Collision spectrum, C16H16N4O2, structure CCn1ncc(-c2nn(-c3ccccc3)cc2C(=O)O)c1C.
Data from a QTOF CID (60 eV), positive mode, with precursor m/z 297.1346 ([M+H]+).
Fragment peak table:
S >30%	77.040 [C6H5+]
M 5-30%	104.050,116.050,120.056,148.051,148.087
W <5%	89.039,92.050 [C6H6N+],117.058,127.055,130.066,152.055,167.072,179.061,195.093,206.072 [C13H8N3+]
